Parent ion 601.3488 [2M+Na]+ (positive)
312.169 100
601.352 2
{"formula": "C16H23N3O2", "fragments": "312.169 C16H23N3NaO2+", "instrument": "Bruker timsTOF Pro 2", "collision_energy": "20 eV", "ccs": "249.0"}
